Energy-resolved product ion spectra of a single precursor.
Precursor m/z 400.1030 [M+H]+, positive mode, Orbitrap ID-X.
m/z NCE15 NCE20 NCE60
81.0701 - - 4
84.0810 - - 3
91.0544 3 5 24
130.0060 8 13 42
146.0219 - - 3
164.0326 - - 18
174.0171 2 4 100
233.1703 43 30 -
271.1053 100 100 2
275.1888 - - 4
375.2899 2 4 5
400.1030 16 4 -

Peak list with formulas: 271.1053 C13H14F3N2O+; 130.0060 C5H5ClNO+
Which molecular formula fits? C18H17ClF3N3O2
In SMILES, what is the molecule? O=C(c1ccc(C(F)(F)F)nc1)N1CCC(COc2ccncc2Cl)CC1
